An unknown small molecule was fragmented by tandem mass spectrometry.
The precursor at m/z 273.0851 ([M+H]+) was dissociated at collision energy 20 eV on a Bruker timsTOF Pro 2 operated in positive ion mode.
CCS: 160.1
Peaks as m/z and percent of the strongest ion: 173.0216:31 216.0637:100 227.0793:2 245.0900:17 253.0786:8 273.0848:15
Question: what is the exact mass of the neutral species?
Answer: 272.0773
Question: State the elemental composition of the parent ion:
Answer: C12H12F3N2O2+
Question: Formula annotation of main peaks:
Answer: 253.0786 C12H11F2N2O2+; 245.0900 C11H12F3N2O+; 216.0637 C10H9F3NO+; 173.0216 C8H4F3O+
Question: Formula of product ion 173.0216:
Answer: C8H4F3O+
Question: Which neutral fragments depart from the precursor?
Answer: FH (hydrogen fluoride) to 253.0786, CO (carbon monoxide) to 245.0900
Question: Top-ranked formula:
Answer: C12H11F3N2O2
Question: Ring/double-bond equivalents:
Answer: 7
Question: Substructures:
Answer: amide; lactam; benzene ring; piperazine; trifluoromethyl
Question: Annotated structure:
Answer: O=C1CN(C(=O)c2cccc(C(F)(F)F)c2)CCN1
